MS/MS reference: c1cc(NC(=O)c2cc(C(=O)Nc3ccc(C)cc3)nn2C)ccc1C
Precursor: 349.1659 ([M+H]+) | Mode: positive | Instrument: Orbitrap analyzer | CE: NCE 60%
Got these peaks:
above 30% of base peak: [109.039 [C5H5N2O+]	127.050]
5-30%: [54.033	81.044 [C4H5N2+]	159.091	163.086]
